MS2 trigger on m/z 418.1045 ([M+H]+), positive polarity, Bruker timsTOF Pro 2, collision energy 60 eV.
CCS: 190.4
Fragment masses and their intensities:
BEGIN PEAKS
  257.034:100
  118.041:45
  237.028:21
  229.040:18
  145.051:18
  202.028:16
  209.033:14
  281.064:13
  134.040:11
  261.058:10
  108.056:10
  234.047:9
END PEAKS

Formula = C18H11F4N7O
Name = 1-(2-fluorophenyl)-N-[6-(2H-1,2,3-triazol-2-yl)pyridin-3-yl]-5-(trifluoromethyl)-1H-pyrazole-4-carboxamide
Smiles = n1ccnn1-c1ccc(NC(=O)c2cnn(-c3ccccc3F)c2C(F)(F)F)cn1
